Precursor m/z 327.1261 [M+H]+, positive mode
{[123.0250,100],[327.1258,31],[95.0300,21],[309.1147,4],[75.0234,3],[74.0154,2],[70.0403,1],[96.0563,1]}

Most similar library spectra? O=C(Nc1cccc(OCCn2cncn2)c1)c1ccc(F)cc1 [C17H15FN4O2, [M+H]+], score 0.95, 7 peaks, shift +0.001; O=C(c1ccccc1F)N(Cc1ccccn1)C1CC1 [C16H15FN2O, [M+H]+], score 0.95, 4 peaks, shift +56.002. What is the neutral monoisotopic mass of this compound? 326.1179. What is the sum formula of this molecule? C17H15FN4O2. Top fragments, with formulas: 309.1147 C17H14FN4O+, 123.0250 C7H4FO+, 95.0300 C6H4F+, 75.0234 C6H3+. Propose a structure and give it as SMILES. O=C(Nc1cccc(OCCn2cncn2)c1)c1ccccc1F. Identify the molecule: 2-fluoro-N-{3-[2-(1H-1,2,4-triazol-1-yl)ethoxy]phenyl}benzamide. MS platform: Bruker timsTOF Pro 2. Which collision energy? stepped 20/40/60 eV. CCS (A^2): 169.3.
